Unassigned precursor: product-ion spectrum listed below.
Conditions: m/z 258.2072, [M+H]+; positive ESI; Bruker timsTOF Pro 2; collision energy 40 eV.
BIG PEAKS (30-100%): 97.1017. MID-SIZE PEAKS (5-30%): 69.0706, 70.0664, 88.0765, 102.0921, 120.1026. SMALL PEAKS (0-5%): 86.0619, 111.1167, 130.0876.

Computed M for [M+H]+: 258.2072 - 1.0073 = 257.1999
Only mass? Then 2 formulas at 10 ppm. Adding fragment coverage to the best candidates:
C14H27NO3 +3.2 ppm, 100%
C12H24FN5 -6.4 ppm, 67%
The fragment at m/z 88.0765 argues against C12H24FN5, since only C14H27NO3 gives a fit, namely C4H10NO+.
Going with C14H27NO3 here - most fragments fit it, +3.2 ppm off, RDBE 2.
Explaining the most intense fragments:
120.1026 C5H14NO2+, loss of C9H14O
102.0921 C5H12NO+, loss of C9H16O2
97.1017 C7H13+, loss of C7H15NO3
88.0765 C4H10NO+, loss of C10H18O2
70.0664 C4H8N+, loss of C10H20O3
69.0706 C5H9+, loss of C9H19NO3
Matched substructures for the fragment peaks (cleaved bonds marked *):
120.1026 *N(C)CC(O)COC
102.0921 *C(COC)CN(*)C
97.1017 *C1(C)CCCCC1
88.0765 *CC(O)CN(*)C
Structure: COCC(O)CN(C)C(=O)CC1(C)CCCCC1 (C14H27NO3).
